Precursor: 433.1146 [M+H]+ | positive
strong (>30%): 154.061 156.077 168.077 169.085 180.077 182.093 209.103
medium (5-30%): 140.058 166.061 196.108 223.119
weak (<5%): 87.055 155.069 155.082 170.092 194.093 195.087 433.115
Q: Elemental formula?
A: C17H19F3N4O4S
Q: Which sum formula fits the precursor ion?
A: C17H20F3N4O4S+
Q: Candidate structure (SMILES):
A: C(F)(F)(F)c1ccc(S(=O)(=O)N2CCN(c3cc(OC)nc(OC)n3)CC2)cc1
Q: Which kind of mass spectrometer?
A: Orbitrap ID-X
Q: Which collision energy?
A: NCE 60
